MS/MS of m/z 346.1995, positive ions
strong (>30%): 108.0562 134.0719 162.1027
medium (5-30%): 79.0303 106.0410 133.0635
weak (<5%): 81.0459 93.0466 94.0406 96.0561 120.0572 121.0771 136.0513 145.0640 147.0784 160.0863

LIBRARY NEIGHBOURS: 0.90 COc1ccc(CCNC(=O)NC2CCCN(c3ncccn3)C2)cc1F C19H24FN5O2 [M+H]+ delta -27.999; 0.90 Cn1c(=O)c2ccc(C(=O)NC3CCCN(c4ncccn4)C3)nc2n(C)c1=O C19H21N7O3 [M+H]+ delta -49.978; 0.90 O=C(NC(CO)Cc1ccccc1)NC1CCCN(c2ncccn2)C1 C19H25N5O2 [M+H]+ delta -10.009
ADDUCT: [M+H]+
NEUTRAL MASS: 345.1913
FORMULA: C16H23N7O2
FRAGMENTS: 162.1027 C9H12N3+; 134.0719 C7H8N3+; 108.0562 C5H6N3+
GROUPS: methoxy; urea; piperidine; pyrazole; pyrimidine
SMILES: COCCn1cc(NC(=O)NC2CCCN(c3ncccn3)C2)cn1
NAME: 3-[1-(2-methoxyethyl)-1H-pyrazol-4-yl]-1-[1-(pyrimidin-2-yl)piperidin-3-yl]urea
INSTRUMENT: Bruker timsTOF Pro 2
COLLISION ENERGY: 60 eV
CCS: 181.9
